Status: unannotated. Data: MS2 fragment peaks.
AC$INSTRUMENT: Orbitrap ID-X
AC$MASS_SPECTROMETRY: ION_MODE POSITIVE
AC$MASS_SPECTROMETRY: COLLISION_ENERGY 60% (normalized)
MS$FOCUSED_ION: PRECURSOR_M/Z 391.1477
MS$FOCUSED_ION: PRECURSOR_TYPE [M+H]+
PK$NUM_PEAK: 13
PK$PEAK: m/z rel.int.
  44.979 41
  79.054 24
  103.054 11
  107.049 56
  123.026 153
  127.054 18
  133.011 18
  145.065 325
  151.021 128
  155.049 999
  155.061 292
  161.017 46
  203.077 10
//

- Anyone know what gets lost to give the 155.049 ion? C12H16N2OS
- Composition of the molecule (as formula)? C23H22N2O2S
- Compute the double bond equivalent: 14
- Candidate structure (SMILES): O=C(c1cccc2ccccc12)N1CCN(C(=O)C2CC2c2cccs2)CC1
